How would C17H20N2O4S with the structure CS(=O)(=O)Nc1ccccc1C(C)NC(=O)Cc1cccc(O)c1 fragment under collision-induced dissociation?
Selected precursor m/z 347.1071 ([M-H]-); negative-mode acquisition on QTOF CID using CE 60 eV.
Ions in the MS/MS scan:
63.9627|0.16;76.9702|0.39;78.9865|0.47;91.0429|0.07;92.0509|0.26;106.0422|0.25;107.0504|0.68;116.0508|1.00;118.0653|0.27;119.0604|0.08;133.0298|0.02;134.0846|0.05;135.0934|0.41;155.0034|0.02;196.0436|0.18;197.0404|0.02;213.0707|0.86
Collision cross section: 175.5
